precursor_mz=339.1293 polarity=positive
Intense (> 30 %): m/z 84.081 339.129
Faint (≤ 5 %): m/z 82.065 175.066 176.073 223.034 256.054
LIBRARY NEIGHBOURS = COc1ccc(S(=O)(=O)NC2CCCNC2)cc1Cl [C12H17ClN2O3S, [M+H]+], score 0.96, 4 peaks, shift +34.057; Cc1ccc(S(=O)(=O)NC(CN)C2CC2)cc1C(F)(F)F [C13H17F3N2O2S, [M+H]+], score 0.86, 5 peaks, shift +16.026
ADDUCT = [M+H]+
FORMULA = C15H19FN4O2S
FRAGMENTS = 84.081 C5H10N+
GROUPS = secondary amine, sulfonamide, benzene ring, piperidine, pyrazole, aryl fluoride
SMILES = Cc1cnn(-c2ccc(S(=O)(=O)NC3CCCNC3)cc2F)c1
INSTRUMENT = Bruker timsTOF Pro 2
COLLISION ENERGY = 20/40/60 eV combined
CCS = 184.7
